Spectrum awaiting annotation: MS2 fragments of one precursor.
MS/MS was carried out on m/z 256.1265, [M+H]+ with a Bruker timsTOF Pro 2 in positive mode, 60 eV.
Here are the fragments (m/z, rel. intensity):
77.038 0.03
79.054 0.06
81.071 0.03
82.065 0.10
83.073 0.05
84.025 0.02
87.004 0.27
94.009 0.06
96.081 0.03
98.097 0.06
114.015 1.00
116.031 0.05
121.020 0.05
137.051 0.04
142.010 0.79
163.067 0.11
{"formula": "C12H15F2N3O", "smiles": "Fc1cncc(F)c1C(=O)NC1CCNC1(C)C", "name": "N-(2,2-dimethylpyrrolidin-3-yl)-3,5-difluoropyridine-4-carboxamide"}
